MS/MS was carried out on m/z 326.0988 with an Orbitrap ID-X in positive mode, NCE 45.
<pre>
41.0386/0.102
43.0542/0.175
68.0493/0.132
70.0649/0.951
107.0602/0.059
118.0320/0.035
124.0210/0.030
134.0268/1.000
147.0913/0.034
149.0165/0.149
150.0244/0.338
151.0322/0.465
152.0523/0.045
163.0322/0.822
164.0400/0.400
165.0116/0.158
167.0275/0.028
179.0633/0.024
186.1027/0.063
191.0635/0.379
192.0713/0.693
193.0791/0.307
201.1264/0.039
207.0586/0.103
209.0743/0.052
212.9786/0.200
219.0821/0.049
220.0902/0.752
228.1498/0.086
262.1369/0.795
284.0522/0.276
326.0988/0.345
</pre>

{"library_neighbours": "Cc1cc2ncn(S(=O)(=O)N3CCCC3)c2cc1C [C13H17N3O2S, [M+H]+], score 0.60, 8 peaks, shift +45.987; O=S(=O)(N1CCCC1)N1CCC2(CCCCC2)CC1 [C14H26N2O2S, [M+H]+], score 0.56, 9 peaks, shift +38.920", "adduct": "[M+H]+", "candidate_formulas": "C10H15F3N5O2P (-0.1 ppm), C14H19N3O2S2 (-1.1 ppm), C10H16FN3O8 (-1.9 ppm), C7H16F4N5O3P (-3.6 ppm), C8H16ClF4N5O2 (-4.1 ppm); 31 CHNOPSFCl formulas within 5 ppm", "formula": "C14H19N3O2S2", "fragments": "192.0713 C10H12N2S+; 191.0635 C10H11N2S+; 164.0400 C8H8N2S+; 163.0322 C8H7N2S+; 151.0322 C7H7N2S+; 150.0244 C7H6N2S+; 134.0268 C4H8NO2S+; 70.0649 C4H8N+", "smiles": "CCCn1nccc1-c1csc(S(=O)(=O)N2CCCC2)c1", "name": "1-PROPYL-5-[5-(PYRROLIDINE-1-SULFONYL)THIOPHEN-3-YL]-1H-PYRAZOLE"}
